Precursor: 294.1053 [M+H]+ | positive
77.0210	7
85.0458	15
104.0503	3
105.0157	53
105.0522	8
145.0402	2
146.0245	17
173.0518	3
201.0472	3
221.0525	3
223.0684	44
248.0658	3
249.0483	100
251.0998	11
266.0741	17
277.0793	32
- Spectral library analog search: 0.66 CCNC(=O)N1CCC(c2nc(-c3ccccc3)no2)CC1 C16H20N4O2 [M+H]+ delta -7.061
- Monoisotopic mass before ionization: 293.0976
- Candidate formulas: C15H17FNO2P (-0.2 ppm), C14H13F2N3O2 (+1.5 ppm), C11H20ClN3O2S (+5.3 ppm), C7H18F2N3O5P (+9.6 ppm), C11H17F2N3O2S (-10.0 ppm); 35 CHNOPSFCl formulas within 10 ppm
- Candidate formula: C14H13F2N3O2
- MS2 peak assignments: 277.0793 C14H11F2N2O2+, 266.0741 C12H10F2N3O2+, 249.0483 C12H7F2N2O2+, 223.0684 C11H9F2N2O+, 85.0458 C5H6F+
- Observed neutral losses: H3N (ammonia) to 277.0793; C2H4 (ethylene) to 266.0741
- Substance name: 4-{5-[1-(difluoromethyl)cyclobutyl]-1,2,4-oxadiazol-3-yl}benzamide
- Give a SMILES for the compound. NC(=O)c1ccc(-c2noc(C3(C(F)F)CCC3)n2)cc1
- Instrument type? Bruker timsTOF Pro 2
- Energy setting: 40 eV
- Collision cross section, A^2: 176.4
